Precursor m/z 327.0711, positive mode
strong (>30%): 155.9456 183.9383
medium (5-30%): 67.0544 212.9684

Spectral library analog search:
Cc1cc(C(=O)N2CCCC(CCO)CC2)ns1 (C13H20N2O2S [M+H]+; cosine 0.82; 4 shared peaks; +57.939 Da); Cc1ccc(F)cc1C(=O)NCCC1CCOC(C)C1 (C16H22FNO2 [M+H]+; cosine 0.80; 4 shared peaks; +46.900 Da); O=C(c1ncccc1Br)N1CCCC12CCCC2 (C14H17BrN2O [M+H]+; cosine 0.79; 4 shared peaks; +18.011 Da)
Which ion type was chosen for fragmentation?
[M+H]+
Which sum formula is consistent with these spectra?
C14H19BrN2O2
Proper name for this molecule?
5-bromo-N-[2-(2-methyloxan-4-yl)ethyl]pyridine-2-carboxamide
Proposed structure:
CC1CC(CCNC(=O)c2ccc(Br)cn2)CCO1
Instrument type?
Bruker timsTOF Pro 2
CE:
40 eV
Collision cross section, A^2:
165.7
